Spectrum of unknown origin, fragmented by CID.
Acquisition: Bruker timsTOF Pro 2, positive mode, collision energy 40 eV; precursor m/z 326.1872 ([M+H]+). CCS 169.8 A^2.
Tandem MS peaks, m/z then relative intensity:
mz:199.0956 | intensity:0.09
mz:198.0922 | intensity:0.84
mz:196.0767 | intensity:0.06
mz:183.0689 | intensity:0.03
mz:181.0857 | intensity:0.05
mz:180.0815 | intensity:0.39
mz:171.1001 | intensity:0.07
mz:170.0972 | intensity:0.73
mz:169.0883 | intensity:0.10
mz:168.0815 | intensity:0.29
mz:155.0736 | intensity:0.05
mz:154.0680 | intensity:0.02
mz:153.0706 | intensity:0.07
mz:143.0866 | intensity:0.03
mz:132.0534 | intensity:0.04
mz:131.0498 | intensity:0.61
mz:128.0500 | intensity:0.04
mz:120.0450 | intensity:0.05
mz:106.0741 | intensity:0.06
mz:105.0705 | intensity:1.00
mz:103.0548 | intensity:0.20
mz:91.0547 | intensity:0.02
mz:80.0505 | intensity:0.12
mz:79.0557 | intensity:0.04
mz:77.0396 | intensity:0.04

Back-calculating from [M+H]+, 326.1872 - 1.0073 yields a neutral mass of 325.1799 Da.
Within 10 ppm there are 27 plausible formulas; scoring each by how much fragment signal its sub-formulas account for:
C10H25FN7O2P +2.4 ppm, 57%
C19H23N3O2 +2.8 ppm, 90%
C12H20FN9O +7.5 ppm, 83%
C24H23N -9.6 ppm, 56%
Looks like C19H23N3O2 is the answer: fragments fit, +2.8 ppm, RDBE 10.
Sub-formulas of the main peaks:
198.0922 C13H12NO+, loss of C6H12N2O
180.0815 C13H10N+, loss of C6H14N2O2
170.0972 C12H12N+, loss of C7H12N2O2
168.0815 C12H10N+, loss of C7H14N2O2
105.0705 C8H9+, loss of C11H15N3O2
Parts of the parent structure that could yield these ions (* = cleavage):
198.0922 *C(=O)c1cccn1CCc1ccccc1
170.0972 *c1cccn1CCc1ccccc1
168.0815 *c1cccn1CCc1ccccc1
105.0705 *CCc1ccccc1
This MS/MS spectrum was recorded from c1(CCn2cccc2C(=O)NC2CCC(=O)NC2C)ccccc1, which has the formula C19H23N3O2.
